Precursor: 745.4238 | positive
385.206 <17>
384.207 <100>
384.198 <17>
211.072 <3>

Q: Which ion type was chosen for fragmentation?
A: [2M+Na]+
Q: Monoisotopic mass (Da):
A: 361.2166
Q: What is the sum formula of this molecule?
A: C20H28FN3O2
Q: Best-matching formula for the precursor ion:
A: C40H56F2N6NaO4+
Q: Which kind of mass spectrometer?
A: Bruker timsTOF Pro 2
Q: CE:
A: 40 eV
Q: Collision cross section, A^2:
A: 271.7
